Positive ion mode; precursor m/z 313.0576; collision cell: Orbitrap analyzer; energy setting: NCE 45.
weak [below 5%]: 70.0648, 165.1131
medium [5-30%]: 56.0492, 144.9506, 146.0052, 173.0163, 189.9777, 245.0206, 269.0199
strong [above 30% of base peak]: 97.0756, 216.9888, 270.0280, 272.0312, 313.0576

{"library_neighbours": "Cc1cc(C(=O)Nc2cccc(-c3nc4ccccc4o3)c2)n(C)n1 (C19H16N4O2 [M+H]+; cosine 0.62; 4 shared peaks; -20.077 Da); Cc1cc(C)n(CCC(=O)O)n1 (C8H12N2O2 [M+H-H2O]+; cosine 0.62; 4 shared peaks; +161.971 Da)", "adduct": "[M+H]+", "formula": "C15H12N4S2", "precursor_ion": "C15H13N4S2+", "fragments": "216.9888 C10H5N2S2+; 97.0756 C5H9N2+", "smiles": "Cc1cc(C)n(-c2ncnc3scc(-c4cccs4)c23)n1"}
